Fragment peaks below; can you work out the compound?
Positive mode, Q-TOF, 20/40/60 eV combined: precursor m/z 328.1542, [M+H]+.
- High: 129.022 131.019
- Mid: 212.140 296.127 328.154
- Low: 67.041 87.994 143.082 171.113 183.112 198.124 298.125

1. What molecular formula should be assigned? C14H22ClN5O2
2. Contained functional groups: methoxy, tertiary amine, urea, piperidine, pyrazole, aryl chloride
3. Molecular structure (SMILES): COCCN1C(=O)NC2CN(Cc3c(Cl)cnn3C)CCC21
